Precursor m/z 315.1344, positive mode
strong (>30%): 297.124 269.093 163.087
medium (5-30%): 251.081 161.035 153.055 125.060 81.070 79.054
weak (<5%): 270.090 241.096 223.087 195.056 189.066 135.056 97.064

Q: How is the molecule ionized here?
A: [M+H]+
Q: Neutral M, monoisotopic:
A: 314.1267
Q: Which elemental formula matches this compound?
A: C17H18N2O4
Q: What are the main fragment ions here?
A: 297.124 C17H17N2O3+, 269.093 C15H13N2O3+, 163.087 C9H11N2O+
Q: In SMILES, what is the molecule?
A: O=C(Nc1cc(C#N)ccc1OCC)C1CC=CCC1C(=O)O
Q: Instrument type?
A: Bruker timsTOF Pro 2
Q: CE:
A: 20 eV
Q: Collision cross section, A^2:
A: 177.0
